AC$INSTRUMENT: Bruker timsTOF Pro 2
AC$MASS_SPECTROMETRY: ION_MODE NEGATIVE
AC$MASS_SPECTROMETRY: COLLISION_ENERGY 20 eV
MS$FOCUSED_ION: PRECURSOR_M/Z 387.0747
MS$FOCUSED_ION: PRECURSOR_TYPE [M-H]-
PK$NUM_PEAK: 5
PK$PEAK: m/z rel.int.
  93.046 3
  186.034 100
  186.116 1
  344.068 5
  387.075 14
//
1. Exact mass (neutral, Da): 388.0817
2. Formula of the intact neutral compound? C15H15F3N4O3S
3. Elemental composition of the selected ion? C15H14F3N4O3S-
4. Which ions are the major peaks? 186.034 C6H8N3O2S-
5. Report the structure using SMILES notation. c1(C(F)(F)F)cccc(CNC(=O)Nc2ccc(S(=O)(=O)NC)cn2)c1
6. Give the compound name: 3-[5-(methylsulfamoyl)pyridin-2-yl]-1-{[3-(trifluoromethyl)phenyl]methyl}urea
